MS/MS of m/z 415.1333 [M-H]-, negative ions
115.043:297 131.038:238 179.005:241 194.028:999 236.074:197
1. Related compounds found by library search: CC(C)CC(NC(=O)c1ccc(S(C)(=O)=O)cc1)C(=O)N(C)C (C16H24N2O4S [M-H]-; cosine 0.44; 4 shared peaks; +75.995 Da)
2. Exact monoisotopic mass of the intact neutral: 416.1406
3. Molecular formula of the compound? C21H24N2O5S
4. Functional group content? amide; sulfone; methoxy; benzene ring; indole
5. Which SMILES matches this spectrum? CCCn1cc(S(=O)(=O)CC(=O)Nc2ccc(OC)cc2OC)c2ccccc21
6. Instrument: Orbitrap ID-X, MSn scans merged into one pseudo-MS2
7. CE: NCE 20/30/40/60 merged
